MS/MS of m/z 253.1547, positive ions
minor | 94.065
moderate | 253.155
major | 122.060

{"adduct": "[M+H]+", "candidate_formulas": "C13H20N2O3 (+0.1 ppm), C8H21ClN6O (+3.5 ppm), C7H21N6O2P (+4.2 ppm), C10H21FN2O4 (-4.4 ppm); 5 CHNOPSFCl formulas within 5 ppm", "formula": "C13H20N2O3", "groups": "alcohol; tertiary amine; piperidine", "smiles": "OCC1CN(Cc2cnc(C3CC3)o2)CCC1O", "instrument": "Orbitrap ID-X", "collision_energy": "NCE 20"}
